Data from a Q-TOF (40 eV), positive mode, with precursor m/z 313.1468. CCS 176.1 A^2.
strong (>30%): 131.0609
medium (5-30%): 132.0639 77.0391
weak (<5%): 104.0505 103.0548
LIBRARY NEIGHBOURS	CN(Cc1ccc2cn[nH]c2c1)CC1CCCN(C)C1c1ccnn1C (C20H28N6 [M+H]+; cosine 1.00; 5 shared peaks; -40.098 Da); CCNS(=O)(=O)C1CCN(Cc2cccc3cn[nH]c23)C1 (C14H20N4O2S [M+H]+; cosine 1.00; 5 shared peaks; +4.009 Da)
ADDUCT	[M+H]+
FORMULA	C17H17FN4O
RDBE	11
GROUPS	amide, tertiary amine, benzene ring, pyrazole, aryl fluoride
SMILES	CN(CC(=O)Nc1cccc(F)c1)Cc1ccc2cn[nH]c2c1
NAME	N-(3-fluorophenyl)-2-{[(1H-indazol-6-yl)methyl](methyl)amino}acetamide
